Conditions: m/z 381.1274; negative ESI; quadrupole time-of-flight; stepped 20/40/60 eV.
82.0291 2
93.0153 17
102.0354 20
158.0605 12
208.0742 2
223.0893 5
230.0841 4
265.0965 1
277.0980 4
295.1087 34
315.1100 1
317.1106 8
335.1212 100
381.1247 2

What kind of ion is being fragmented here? [M+HCOO]-. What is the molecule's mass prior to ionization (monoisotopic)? 336.1285. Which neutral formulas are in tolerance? C9H20ClF3N6O2 (+1.1 ppm), C17H18F2N2O3 (+1.9 ppm), C13H22F5O2P (+4.3 ppm), C17H21FN2O2S (-4.7 ppm), C12H21FN4O4S (+7.3 ppm); 63 CHNOPSFCl formulas within 10 ppm. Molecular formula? C17H18F2N2O3. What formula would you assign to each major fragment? 335.1212 C17H17F2N2O3-; 317.1106 C17H15F2N2O2-; 295.1087 C17H15N2O3-; 158.0605 C10H8NO-; 93.0153 C3H3F2O-. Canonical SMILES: Cc1nc(CCC(=O)N2CC(O)(C(F)F)C2)oc1-c1ccccc1.
